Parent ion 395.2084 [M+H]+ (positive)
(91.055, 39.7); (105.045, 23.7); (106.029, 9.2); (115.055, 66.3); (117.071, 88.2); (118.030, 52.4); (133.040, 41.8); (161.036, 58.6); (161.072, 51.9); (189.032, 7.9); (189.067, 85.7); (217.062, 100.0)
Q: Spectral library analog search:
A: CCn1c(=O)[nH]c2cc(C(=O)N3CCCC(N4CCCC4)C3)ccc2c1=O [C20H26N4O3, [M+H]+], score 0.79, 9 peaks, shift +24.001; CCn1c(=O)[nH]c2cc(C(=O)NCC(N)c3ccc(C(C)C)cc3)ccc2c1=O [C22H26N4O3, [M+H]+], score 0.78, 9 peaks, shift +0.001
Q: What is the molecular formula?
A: C22H26N4O3
Q: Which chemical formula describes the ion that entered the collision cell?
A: C22H27N4O3+
Q: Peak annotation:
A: 217.062 C11H9N2O3+, 189.067 C10H9N2O2+, 117.071 C9H9+
Q: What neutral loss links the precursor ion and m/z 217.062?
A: C11H18N2
Q: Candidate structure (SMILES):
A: CCn1c(=O)[nH]c2cc(C(=O)NCC(Cc3ccccc3)N(C)C)ccc2c1=O
Q: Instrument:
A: Bruker timsTOF Pro 2
Q: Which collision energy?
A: 60 eV
Q: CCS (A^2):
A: 207.2
